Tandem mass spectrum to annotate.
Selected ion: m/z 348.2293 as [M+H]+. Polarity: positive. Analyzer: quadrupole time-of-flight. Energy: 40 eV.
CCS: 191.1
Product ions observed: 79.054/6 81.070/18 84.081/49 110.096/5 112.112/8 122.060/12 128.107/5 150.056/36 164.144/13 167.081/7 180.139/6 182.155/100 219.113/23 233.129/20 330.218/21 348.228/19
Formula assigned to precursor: C19H30N3O3+. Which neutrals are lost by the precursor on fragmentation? H2O (water) to 330.218. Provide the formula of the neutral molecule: C19H29N3O3. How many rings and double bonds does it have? 7. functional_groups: amide, alcohol, tertiary amine, piperidine. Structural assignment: Cc1nc(C2CC2)oc1C(=O)NC1CCN(C2CCCCC2O)CC1.
